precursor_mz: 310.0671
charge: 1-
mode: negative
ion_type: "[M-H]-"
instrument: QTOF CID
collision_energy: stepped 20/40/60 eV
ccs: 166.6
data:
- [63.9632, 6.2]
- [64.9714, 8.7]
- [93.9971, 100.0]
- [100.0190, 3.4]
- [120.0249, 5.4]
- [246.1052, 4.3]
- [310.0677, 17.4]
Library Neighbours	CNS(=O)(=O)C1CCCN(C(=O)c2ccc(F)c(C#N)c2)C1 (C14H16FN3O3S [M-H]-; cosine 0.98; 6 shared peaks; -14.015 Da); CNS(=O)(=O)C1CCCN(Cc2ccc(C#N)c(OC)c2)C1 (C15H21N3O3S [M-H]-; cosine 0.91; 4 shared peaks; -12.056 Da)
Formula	C13H14FN3O3S
Fragments	120.0249 C7H3FN-, 100.0190 C7H2N-, 93.9971 CH4NO2S-, 64.9714 HO2S-, 63.9632 O2S-
Smiles	CNS(=O)(=O)C1CCN(C(=O)c2ccc(F)c(C#N)c2)C1
